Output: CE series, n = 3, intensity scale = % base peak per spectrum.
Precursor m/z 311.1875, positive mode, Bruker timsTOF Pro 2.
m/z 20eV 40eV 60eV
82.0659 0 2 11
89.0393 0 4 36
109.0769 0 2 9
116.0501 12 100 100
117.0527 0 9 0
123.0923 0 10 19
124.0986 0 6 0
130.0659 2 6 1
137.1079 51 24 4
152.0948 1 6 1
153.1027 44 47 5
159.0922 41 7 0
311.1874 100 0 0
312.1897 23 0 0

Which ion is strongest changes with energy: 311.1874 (C18H23N4O+) at the low end, 116.0501 (C8H6N+) at the high end.
1. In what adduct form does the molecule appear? [M+H]+
2. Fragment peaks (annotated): 159.0922 C10H11N2+; 153.1027 C8H13N2O+; 137.1079 C8H13N2+; 123.0923 C7H11N2+; 116.0501 C8H6N+; 89.0393 C7H5+; 82.0659 C5H8N+
3. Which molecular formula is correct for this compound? C18H22N4O
4. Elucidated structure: Cc1nn(C)c(C)c1C1COCCN1Cc1cccc(C#N)c1
5. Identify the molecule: 3-{[3-(1,3,5-trimethyl-1H-pyrazol-4-yl)morpholin-4-yl]methyl}benzonitrile
